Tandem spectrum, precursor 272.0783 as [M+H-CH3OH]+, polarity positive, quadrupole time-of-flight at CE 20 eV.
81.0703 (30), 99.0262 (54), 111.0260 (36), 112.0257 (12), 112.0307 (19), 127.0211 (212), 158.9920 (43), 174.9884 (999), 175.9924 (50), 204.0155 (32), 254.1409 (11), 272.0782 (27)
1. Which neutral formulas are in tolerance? C13H21NO3S2 (+3.1 ppm), C10H19F2NO5S (+6.7 ppm), C12H16F2N3O2P (+8.0 ppm); 42 CHNOPSFCl formulas within 10 ppm
2. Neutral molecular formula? C13H21NO3S2
3. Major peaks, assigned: 174.9884 C6H7O2S2+, 158.9920 C6H7OS2+, 99.0262 C5H7S+
4. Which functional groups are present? methoxy, sulfonamide, thiophene
5. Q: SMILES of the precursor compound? COC1CCCCC1NS(=O)(=O)c1cc(C)c(C)s1
